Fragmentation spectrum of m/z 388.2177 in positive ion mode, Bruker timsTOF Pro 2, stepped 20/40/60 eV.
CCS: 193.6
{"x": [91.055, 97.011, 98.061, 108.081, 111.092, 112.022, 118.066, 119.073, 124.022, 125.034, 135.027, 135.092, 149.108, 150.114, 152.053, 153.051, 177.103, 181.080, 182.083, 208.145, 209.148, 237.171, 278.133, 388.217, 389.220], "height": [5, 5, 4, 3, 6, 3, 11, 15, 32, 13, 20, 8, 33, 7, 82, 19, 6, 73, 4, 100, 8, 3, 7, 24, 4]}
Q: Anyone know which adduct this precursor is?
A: [M+H]+
Q: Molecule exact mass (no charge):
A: 387.2093
Q: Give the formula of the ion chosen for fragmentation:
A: C20H30N5OS+
Q: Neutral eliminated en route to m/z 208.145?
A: C9H12N2S
Q: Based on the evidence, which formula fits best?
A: C20H29N5OS
Q: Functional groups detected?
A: lactam; secondary amine; pyrazole; thiazole
Q: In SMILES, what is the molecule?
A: Cc1nn(C)c(C)c1C1C(CNCc2cnc(C3CCC3)s2)CC(=O)N1C
